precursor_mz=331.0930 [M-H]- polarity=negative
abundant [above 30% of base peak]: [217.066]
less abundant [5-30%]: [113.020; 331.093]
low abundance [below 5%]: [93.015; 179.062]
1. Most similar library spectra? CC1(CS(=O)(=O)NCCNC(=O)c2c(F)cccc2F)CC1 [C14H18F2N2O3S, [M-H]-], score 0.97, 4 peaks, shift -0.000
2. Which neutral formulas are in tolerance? C14H18F2N2O3S (-1.0 ppm), C17H17FN2O2S (+2.4 ppm), C16H19ClF2O3 (+3.6 ppm), C12H26ClO4PS (+7.5 ppm); 81 CHNOPSFCl formulas within 10 ppm
3. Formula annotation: C14H18F2N2O3S
4. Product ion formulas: 217.066 C8H13N2O3S-, 113.020 C6H3F2-, 93.015 C6H2F-
5. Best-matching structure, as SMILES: CC1CC(S(=O)(=O)NCCNC(=O)c2c(F)cccc2F)C1
6. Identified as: 2,6-difluoro-N-[2-(3-methylcyclobutanesulfonamido)ethyl]benzamide
7. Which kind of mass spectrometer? Bruker timsTOF Pro 2
8. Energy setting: 20 eV
9. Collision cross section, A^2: 175.5
